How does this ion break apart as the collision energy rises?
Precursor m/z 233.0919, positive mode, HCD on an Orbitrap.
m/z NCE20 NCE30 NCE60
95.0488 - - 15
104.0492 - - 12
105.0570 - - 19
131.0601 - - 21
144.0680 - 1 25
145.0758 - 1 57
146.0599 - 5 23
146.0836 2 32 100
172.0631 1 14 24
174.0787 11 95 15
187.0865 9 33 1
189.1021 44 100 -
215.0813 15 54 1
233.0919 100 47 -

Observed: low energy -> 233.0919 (C12H13N2O3+) base peak; high energy -> 146.0836 (C9H10N2+) base peak.
Question: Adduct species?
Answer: [M+H]+
Question: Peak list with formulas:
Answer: 215.0813 C12H11N2O2+, 189.1021 C11H13N2O+, 187.0865 C11H11N2O+, 174.0787 C10H10N2O+, 172.0631 C10H8N2O+, 146.0836 C9H10N2+, 145.0758 C9H9N2+, 144.0680 C9H8N2+
Question: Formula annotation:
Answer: C12H12N2O3
Question: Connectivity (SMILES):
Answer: C(=O)(O)c1cc(C)n(-c2ccc(OC)cc2)n1
